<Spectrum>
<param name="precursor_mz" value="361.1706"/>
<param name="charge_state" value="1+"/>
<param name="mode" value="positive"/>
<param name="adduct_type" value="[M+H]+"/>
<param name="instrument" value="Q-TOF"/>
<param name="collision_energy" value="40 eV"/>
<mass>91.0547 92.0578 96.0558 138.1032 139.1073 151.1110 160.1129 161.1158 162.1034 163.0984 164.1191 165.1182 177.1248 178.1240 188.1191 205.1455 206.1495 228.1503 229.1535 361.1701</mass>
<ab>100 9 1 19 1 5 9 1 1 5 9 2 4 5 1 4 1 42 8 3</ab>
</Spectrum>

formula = C18H24N4O2S
smiles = O=S(=O)(Cc1ccccc1)N1CCCC1c1nnc2n1CCCCC2
name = 1-phenylmethanesulfonyl-2-{5H,6H,7H,8H,9H-[1,2,4]triazolo[4,3-a]azepin-3-yl}pyrrolidine
